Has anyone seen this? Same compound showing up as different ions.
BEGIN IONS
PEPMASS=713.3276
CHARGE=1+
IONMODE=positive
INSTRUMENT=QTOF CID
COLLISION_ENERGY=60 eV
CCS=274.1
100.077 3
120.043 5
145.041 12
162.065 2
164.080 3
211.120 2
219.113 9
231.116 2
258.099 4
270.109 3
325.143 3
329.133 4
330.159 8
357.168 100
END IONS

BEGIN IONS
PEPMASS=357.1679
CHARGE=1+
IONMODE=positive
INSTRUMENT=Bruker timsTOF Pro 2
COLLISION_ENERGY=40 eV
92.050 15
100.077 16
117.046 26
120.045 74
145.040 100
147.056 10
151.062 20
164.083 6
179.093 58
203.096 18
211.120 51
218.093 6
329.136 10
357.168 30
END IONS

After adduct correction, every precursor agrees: 356.1602 from 713.3276 as [2M+H]+; 356.1606 from 357.1679 as [M+H]+.
FORMULA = C17H20N6O3
FRAGMENTS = from the [2M+H]+ precursor, 357.168 C17H21N6O3+, 164.080 C8H10N3O+, 145.041 C8H5N2O+, 100.077 C5H10NO+
SMILES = CCn1c(C2CC(OC)CN2C(=O)c2ccc3cncn3c2)n[nH]c1=O
